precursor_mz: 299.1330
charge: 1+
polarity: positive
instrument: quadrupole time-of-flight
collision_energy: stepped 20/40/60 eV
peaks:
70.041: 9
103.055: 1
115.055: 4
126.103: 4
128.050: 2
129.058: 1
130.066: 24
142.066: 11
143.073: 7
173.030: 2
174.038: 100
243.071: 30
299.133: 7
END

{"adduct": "[M+H]+", "formula": "C16H18N4S", "smiles": "CC(C)(C)n1cnnc1SCc1cnc2ccccc2c1"}
